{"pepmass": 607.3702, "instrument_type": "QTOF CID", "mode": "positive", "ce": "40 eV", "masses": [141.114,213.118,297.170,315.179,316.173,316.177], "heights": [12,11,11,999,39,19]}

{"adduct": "[2M+Na]+", "formula": "C15H24N4O2", "fragments": "315.179 C15H24N4NaO2+", "smiles": "Cc1c(C(=O)N2CCCC2C(N)=O)cnn1CCC(C)C"}
